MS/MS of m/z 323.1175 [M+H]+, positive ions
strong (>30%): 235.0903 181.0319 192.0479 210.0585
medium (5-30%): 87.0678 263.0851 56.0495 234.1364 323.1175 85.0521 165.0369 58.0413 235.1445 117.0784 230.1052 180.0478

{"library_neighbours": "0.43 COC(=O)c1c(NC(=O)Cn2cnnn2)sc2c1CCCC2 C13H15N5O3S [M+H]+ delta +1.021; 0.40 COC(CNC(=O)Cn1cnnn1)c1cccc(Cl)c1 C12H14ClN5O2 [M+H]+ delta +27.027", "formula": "C14H18N4O3S", "precursor_ion": "C14H19N4O3S+", "fragments": "117.0784 C5H11NO2+; 87.0678 C4H9NO+; 85.0521 C4H7NO+; 58.0413 C3H6O+; 56.0495 C3H6N+", "rdbe": "8", "name": "N-(2-methoxyethyl)-2-(4-oxo-5,6,7,8-tetrahydro[1]benzothieno[2,3-d][1,2,3]triazin-3(4H)-yl)acetamide", "smiles": "COCCNC(=O)Cn1nnc2sc3c(c2c1=O)CCCC3", "instrument": "Orbitrap ID-X", "collision_energy": "20% (normalized)"}
